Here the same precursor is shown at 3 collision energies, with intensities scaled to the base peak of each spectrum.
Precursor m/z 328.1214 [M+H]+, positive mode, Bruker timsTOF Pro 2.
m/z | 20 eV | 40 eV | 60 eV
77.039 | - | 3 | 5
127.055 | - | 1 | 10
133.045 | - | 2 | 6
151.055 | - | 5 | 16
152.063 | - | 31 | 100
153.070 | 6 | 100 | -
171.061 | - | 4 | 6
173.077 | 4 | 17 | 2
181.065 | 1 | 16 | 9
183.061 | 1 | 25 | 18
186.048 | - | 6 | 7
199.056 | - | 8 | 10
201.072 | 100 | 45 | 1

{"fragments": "201.072 C13H10FO+; 183.061 C13H8F+; 181.065 C13H9O+; 173.077 C12H10F+; 153.070 C12H9+; 151.055 C12H7+", "formula": "C16H14FN5O2", "name": "N-{[2-(2-fluorophenoxy)phenyl]methyl}-2-(1H-1,2,3,4-tetrazol-1-yl)acetamide", "smiles": "O=C(Cn1cnnn1)NCc1ccccc1Oc1ccccc1F"}
